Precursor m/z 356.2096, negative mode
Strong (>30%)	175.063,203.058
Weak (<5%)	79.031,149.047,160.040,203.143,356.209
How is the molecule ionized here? [M-H]-
Which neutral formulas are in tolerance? C10H29FN9O2P (+0.8 ppm), C19H27N5O2 (+1.1 ppm), C15H32FNO7 (+1.7 ppm), C14H28ClN9 (+3.5 ppm), C11H32ClN9S (-5.9 ppm); 29 CHNOPSFCl formulas within 10 ppm
Provide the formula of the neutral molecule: C19H27N5O2
Peak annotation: 203.058 C9H7N4O2-; 175.063 C8H7N4O-
Please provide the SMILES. Cn1ncc2c(=O)[nH]c(CCC(=O)N3CCC(C4CCCCC4)C3)nc21
Can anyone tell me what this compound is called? 6-[3-(3-cyclohexylpyrrolidin-1-yl)-3-oxopropyl]-1-methyl-1H,4H,5H-pyrazolo[3,4-d]pyrimidin-4-one
MS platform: Bruker timsTOF Pro 2
CE: 40 eV
Collision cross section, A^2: 187.1
